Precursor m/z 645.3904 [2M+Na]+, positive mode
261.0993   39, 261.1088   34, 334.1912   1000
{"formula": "C19H25N3O", "fragments": "261.0993 C15H14N2NaO+", "smiles": "CCN(CC)C(CNC(=O)c1cccc(C)n1)c1ccccc1", "instrument": "Bruker timsTOF Pro 2", "collision_energy": "stepped 20/40/60 eV", "ccs": "268.9"}
